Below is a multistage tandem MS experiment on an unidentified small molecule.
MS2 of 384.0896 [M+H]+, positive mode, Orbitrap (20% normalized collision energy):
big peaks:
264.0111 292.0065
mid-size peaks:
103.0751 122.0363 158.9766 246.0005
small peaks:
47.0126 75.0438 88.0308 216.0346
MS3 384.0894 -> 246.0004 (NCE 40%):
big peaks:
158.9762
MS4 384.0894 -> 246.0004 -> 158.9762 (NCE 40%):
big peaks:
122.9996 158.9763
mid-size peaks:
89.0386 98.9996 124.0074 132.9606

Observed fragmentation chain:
C15H25Cl2NO4P+ -(C5H14O4)-> C10H11Cl2NP+ -(C3H6NP)-> C7H5Cl2+
formula: C15H24Cl2NO4P
class: Benzene and substituted derivatives / Halobenzenes
smiles: CCOC(OCC)P(=O)(O)CCCNCc1ccc(Cl)c(Cl)c1
